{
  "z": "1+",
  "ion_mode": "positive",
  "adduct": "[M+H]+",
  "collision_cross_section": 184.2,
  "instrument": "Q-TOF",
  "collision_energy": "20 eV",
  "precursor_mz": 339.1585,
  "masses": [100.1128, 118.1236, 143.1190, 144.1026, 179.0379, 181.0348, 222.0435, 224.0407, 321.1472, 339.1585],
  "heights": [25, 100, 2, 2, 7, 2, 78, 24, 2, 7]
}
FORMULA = C16H23ClN4O2
SMILES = CCN(CC(C)(C)O)C(=O)NC(C)c1nc2cc(Cl)ccc2[nH]1
NAME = 1-[1-(5-chloro-1H-1,3-benzodiazol-2-yl)ethyl]-3-ethyl-3-(2-hydroxy-2-methylpropyl)urea
